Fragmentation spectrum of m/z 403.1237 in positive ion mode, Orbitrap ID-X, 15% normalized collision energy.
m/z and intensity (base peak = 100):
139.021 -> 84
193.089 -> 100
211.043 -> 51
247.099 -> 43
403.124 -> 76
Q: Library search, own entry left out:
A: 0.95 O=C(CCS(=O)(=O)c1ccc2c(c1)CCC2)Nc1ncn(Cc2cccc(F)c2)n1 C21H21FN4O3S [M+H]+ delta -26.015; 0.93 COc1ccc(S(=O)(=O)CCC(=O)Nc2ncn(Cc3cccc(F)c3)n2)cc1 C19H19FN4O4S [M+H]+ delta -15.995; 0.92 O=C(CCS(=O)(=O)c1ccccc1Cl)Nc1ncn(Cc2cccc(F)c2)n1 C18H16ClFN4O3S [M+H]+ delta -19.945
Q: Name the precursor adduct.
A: [M+H]+
Q: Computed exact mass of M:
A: 402.1162
Q: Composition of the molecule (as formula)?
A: C19H19FN4O3S
Q: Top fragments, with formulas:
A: 247.099 C12H12FN4O+, 211.043 C10H11O3S+, 193.089 C9H10FN4+, 139.021 C7H7OS+
Q: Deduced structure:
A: Cc1ccc(S(=O)(=O)CCC(=O)Nc2ncn(Cc3cccc(F)c3)n2)cc1
Q: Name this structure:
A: N-{1-[(3-fluorophenyl)methyl]-1H-1,2,4-triazol-3-yl}-3-(4-methylbenzenesulfonyl)propanamide
